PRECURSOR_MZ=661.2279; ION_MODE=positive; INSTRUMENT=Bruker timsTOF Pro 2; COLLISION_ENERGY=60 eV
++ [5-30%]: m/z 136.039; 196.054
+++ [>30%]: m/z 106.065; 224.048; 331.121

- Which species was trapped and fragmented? [2M+H]+
- Proposed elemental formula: C19H14N4O2
- Which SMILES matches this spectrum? c1(Oc2cnc(C#N)cn2)cccc(C(=O)Nc2ccc(C)cc2)c1
